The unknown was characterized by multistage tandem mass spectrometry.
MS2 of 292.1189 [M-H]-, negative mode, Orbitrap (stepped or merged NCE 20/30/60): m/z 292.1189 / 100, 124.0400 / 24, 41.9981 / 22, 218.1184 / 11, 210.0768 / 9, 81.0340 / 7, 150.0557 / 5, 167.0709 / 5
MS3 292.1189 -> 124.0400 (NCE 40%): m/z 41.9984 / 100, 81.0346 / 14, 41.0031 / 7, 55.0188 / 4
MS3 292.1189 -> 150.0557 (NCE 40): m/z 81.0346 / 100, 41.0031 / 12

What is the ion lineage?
C15H18NO5- -(C9H12O3)-> C6H6NO2-
C15H18NO5- -(C7H10O3)-> C8H8NO2-
Question: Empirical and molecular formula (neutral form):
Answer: C15H19NO5
Question: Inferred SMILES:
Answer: Cc1coc(C(=O)NC2CCOC3(C2)CC(C(=O)O)C3)c1
